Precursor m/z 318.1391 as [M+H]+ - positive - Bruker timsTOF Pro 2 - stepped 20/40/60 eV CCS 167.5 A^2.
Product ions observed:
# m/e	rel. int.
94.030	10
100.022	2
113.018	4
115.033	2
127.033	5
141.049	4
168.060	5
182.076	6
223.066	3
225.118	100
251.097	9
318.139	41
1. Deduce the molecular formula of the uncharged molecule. C15H19N5OS
2. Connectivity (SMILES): O=C(c1ccc[nH]1)N1CCCN(c2nc(C3CC3)ns2)CC1
